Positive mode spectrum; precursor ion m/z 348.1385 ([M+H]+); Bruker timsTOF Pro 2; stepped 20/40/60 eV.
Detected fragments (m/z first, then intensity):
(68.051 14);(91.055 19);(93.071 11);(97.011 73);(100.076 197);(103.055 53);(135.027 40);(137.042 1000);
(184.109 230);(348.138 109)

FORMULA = C17H21N3O3S
SMILES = COC1CC(c2nc(C)no2)N(C(=O)C2CCCc3sccc32)C1
